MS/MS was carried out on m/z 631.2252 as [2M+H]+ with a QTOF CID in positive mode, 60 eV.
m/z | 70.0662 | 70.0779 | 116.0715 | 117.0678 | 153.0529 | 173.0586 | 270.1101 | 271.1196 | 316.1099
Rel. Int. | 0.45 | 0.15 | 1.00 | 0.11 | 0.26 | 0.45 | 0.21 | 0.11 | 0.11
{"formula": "C15H16F3NO3", "groups": "carboxylic acid; amide; benzene ring; pyrrolidine; trifluoromethyl", "name": "(2R)-1-{3-[4-(trifluoromethyl)phenyl]propanoyl}pyrrolidine-2-carboxylic acid", "smiles": "N1(C(=O)CCc2ccc(C(F)(F)F)cc2)CCCC1C(=O)O"}
